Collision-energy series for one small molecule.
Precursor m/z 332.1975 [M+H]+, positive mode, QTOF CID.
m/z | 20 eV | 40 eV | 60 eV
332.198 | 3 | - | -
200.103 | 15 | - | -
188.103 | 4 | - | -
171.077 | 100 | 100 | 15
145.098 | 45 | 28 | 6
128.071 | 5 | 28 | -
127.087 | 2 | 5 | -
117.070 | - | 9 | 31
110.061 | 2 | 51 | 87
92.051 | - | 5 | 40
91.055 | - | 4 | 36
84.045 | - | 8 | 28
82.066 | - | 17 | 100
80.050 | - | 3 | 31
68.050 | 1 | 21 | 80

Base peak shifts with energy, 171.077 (C7H11N2O3+) first, then 82.066 (C5H8N+) at the top of the ramp.
Major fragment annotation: 200.103 C8H14N3O3+, 171.077 C7H11N2O3+, 145.098 C6H13N2O2+, 128.071 C6H10NO2+, 117.070 C9H9+, 110.061 C6H8NO+, 92.051 C6H6N+, 91.055 C7H7+. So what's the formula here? C18H25N3O3. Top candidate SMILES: NC(=O)CC1CN(C(=O)NCCC2(c3ccccc3)CC2)CC1O.
